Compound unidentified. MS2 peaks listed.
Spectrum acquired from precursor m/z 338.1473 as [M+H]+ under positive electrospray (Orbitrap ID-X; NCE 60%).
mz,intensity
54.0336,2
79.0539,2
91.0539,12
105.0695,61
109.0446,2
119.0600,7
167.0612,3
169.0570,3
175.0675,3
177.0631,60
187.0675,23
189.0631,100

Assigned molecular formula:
C17H18F3N3O
Any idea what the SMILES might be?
Cc1cc(C(F)(F)F)nc(CCNC(=O)CCc2ccccc2)n1
